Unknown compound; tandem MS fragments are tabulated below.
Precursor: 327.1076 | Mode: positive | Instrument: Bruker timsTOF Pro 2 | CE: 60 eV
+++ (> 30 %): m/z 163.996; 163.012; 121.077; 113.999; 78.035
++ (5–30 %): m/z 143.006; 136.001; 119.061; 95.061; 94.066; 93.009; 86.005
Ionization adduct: [M+H]+. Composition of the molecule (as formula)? C14H13F3N4O2. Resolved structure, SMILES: O=C(c1ncoc1C(F)(F)F)N1CCN(c2ccccn2)CC1.
